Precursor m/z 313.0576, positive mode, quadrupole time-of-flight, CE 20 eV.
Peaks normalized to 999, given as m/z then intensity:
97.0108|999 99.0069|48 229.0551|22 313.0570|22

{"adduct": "[M+H]+", "candidate_formulas": "C14H14ClFN2OS (+1.2 ppm), C17H7F3N2O (-2.3 ppm), C12H10F2N4O2S (+3.4 ppm), C19H11ClF2 (-4.5 ppm), C14H8F4N2O2 (-6.0 ppm); 77 CHNOPSFCl formulas within 10 ppm", "formula": "C14H14ClFN2OS", "smiles": "O=C(CN(C)Cc1cccs1)Nc1ccc(F)cc1Cl"}
